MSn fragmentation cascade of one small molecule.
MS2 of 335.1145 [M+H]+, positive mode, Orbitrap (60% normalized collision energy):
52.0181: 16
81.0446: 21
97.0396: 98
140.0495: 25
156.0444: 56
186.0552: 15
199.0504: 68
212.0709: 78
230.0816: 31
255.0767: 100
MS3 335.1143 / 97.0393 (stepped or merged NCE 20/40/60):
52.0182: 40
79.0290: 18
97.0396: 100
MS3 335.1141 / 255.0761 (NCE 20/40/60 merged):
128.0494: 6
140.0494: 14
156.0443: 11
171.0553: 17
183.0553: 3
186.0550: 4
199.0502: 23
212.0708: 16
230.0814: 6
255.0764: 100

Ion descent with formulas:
C18H15N4O3+, minus C4H4N2 gives C14H11N2O3+
formula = C18H14N4O3
smiles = O=C(Nc1cccc(-c2ccc3c(c2)OCCO3)n1)c1cnccn1
